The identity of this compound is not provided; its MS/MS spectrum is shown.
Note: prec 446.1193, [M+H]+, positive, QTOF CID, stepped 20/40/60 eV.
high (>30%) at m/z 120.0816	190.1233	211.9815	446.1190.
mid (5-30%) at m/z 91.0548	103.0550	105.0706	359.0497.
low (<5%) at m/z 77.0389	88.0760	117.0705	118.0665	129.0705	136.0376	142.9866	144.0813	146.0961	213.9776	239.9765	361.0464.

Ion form [M+H]+; neutral M computed as 446.1193 - 1.0073 = 445.1120.
Taking C19H22F3N3O2S2 from the 273 candidates at 10 ppm (+3.3 ppm error, RDBE 9).
Diagnostic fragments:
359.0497 C15H14F3N2OS2+, loss of morpholine (C4H9NO)
239.9765 C7H5F3NOS2+, loss of C12H18N2O
211.9815 C6H5F3NS2+, loss of C13H18N2O2
144.0813 C10H10N+, loss of C9H13F3N2O2S2
88.0760 C4H10NO+, loss of C15H13F3N2OS2
77.0389 C6H5+, loss of C13H18F3N3O2S2; phenyl
Correct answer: Cc1nc(SC(F)(F)F)sc1CC(=O)NC(CN1CCOCC1)c1ccccc1 with formula C19H22F3N3O2S2
